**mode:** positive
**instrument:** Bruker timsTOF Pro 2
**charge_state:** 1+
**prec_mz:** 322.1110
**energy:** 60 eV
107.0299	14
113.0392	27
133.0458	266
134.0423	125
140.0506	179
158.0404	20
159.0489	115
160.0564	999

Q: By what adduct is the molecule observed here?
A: [M+H]+
Q: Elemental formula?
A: C17H12FN5O
Q: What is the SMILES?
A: Fc1cc(CNc2nnc(-c3ccncc3)o2)c2ncccc2c1
